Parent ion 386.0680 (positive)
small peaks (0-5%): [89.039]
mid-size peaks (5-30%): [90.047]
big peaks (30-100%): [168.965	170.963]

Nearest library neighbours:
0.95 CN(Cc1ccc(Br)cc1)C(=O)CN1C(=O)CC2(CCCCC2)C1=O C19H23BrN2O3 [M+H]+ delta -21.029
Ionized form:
[M+H]+
MolecularFormula:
C16H18BrF2N3O
Notes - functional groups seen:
amide; benzene ring; pyrazole; aryl bromide
Structure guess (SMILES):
CCCN(Cc1ccccc1Br)C(=O)Cn1ccc(C(F)F)n1
Instrument:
Bruker timsTOF Pro 2
Energy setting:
40 eV
Collision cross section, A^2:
178.4
